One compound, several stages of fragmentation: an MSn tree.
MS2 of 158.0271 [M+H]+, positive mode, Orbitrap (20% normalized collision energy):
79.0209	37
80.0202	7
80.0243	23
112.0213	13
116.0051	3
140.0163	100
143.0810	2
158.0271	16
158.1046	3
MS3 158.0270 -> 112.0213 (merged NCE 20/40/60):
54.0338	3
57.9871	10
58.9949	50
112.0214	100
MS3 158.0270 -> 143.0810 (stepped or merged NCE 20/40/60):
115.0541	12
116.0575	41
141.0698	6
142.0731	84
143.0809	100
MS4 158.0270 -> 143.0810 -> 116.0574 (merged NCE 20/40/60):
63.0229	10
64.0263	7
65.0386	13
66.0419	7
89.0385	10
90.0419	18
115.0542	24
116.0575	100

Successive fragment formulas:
C6H8NO2S+ -(CH2O2)-> C5H6NS+
- what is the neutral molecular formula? C6H7NO2S
- What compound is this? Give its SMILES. O=C(O)CCc1nccs1
- Which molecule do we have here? 3-(2-Thiazolyl)propionic acid
